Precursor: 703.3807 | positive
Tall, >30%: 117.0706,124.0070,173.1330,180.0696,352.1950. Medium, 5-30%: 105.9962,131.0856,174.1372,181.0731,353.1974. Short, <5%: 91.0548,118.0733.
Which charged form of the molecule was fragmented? [2M+H]+
Exact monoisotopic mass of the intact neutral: 351.1868
Write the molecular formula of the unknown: C19H29NO3S
For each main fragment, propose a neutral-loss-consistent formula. 352.1950 C19H30NO3S+, 180.0696 C6H14NO3S+, 173.1330 C13H17+, 124.0070 C2H6NO3S+, 117.0706 C9H9+
Candidate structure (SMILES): CC(C)C1CCc2ccccc2C1NC(=O)CS(=O)(=O)C(C)(C)C
MS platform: Bruker timsTOF Pro 2
CE: 20/40/60 eV combined
Collision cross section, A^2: 263.8
